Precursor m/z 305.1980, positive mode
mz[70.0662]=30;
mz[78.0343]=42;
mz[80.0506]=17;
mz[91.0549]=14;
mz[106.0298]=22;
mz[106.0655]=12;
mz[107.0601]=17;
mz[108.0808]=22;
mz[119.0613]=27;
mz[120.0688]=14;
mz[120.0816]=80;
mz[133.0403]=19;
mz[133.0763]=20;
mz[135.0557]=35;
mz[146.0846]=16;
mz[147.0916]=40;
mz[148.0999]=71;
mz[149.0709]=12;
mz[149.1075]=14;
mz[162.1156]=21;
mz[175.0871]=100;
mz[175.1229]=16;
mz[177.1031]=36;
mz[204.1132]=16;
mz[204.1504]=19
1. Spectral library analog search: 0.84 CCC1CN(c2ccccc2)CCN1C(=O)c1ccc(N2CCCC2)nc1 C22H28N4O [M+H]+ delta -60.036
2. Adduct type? [M+H]+
3. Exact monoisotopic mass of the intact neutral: 304.1899
4. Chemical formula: C16H24N4O2
5. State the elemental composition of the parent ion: C16H25N4O2+
6. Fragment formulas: 175.0871 C10H11N2O+; 148.0999 C9H12N2+; 78.0343 C5H4N+
7. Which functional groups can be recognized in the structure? amide, alcohol, tertiary amine, pyridine, piperazine, pyrrolidine
8. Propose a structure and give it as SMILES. O=C(c1ccc(N2CCCC2)nc1)N1CCN(CCO)CC1
9. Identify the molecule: 2-{4-[6-(pyrrolidin-1-yl)pyridine-3-carbonyl]piperazin-1-yl}ethan-1-ol
10. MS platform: Bruker timsTOF Pro 2
11. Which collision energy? 60 eV
12. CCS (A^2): 183.6
